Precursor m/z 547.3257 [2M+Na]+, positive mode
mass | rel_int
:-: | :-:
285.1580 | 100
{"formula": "C15H22N2O2", "instrument": "Bruker timsTOF Pro 2", "collision_energy": "20 eV", "ccs": "240.4"}
